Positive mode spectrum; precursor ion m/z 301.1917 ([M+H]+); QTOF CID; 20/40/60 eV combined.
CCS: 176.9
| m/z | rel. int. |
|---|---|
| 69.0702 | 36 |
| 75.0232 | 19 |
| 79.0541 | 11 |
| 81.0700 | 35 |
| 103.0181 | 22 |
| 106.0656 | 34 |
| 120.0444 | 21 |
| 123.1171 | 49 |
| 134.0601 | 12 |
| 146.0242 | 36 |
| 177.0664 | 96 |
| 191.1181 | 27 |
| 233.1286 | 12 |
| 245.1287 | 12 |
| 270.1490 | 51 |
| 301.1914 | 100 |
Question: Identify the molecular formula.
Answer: C18H24N2O2
Question: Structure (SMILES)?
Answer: CNC(=O)c1cccc(NC(=O)C2C(C=C(C)C)C2(C)C)c1
